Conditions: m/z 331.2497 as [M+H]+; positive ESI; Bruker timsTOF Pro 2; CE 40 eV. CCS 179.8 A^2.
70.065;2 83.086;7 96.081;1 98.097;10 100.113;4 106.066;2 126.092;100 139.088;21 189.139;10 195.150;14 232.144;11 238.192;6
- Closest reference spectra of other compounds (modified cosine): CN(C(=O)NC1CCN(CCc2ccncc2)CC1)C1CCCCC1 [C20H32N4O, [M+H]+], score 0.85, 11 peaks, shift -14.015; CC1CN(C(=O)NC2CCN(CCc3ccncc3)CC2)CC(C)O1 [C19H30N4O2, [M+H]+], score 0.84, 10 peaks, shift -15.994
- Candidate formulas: C19H30N4O (+1.4 ppm), C18H34O5 (+5.4 ppm), C12H27FN10 (+6.1 ppm); 11 CHNOPSFCl formulas within 10 ppm
- Chemical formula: C19H30N4O
- Any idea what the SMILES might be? CC1CCCCN1C(=O)NC1CCN(CCc2ccncc2)CC1
- Substance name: 2-methyl-N-{1-[2-(pyridin-4-yl)ethyl]piperidin-4-yl}piperidine-1-carboxamide
